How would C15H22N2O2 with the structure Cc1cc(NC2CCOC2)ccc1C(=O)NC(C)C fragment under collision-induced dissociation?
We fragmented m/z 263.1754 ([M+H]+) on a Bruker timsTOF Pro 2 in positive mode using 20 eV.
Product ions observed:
mz = [71.050, 108.081, 132.081, 150.092, 160.113, 178.123, 204.102, 221.129, 263.176]
ab = [2, 7, 2, 10, 4, 26, 100, 4, 99]
